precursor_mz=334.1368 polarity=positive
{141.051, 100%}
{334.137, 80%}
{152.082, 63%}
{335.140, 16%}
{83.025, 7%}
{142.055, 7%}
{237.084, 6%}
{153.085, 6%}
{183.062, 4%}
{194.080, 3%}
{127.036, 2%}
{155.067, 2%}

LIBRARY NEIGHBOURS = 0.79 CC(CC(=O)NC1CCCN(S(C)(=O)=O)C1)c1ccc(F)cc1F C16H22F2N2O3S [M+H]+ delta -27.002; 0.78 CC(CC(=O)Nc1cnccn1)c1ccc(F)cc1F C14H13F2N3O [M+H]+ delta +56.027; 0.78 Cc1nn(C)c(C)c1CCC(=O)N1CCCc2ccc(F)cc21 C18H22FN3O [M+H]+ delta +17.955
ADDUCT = [M+H]+
CANDIDATE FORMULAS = C8H19F3N7O2P (+1.6 ppm), C17H17F2N3O2 (+1.9 ppm), C22H20ClN (+3.3 ppm), C14H21ClF5N (+3.8 ppm), C17H20FN3OS (-4.8 ppm); 54 CHNOPSFCl formulas within 10 ppm
FORMULA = C17H17F2N3O2
RDBE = 10
SMILES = C(CC)c1nc(-c2noc(CC(C)c3ccc(F)cc3F)n2)co1
INSTRUMENT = Bruker timsTOF Pro 2
COLLISION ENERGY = 20 eV
CCS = 177.5
